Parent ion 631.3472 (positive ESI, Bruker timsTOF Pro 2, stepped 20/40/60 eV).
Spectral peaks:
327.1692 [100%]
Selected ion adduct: [2M+Na]+. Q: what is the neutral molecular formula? C17H24N2O3.
